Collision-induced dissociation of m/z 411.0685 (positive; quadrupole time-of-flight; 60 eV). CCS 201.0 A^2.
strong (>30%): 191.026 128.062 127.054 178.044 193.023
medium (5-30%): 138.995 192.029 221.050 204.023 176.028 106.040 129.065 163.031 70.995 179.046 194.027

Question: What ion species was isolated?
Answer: [M+H]+
Question: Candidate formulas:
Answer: C20H12ClF5N2 (+0.7 ppm), C20H15ClN4O2S (+1.9 ppm), C17H13ClF6N2O (-2.0 ppm), C15H21ClFN2O4PS (-4.9 ppm), C18H6F4N8 (-9.6 ppm); 265 CHNOPSFCl formulas within 10 ppm
Question: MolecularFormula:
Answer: C20H15ClN4O2S
Question: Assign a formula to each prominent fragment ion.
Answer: 221.050 C9H9N4OS+, 204.023 C9H6N3OS+, 191.026 C11H8ClO+, 178.044 C8H8N3S+, 176.028 C8H6N3S+, 163.031 C10H8Cl+, 128.062 C10H8+, 127.054 C10H7+
Question: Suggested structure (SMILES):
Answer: Cc1nc(-c2ncccn2)sc1C(=O)NCc1ccc(-c2ccc(Cl)cc2)o1
